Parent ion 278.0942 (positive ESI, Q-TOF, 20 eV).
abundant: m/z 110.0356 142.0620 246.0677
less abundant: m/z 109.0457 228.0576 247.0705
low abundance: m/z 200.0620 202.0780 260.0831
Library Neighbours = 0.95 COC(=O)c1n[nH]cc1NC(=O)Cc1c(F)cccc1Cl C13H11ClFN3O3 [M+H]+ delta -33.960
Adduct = [M+H]+
Formula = C13H12FN3O3
Smiles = COC(=O)c1n[nH]cc1NC(=O)Cc1cccc(F)c1
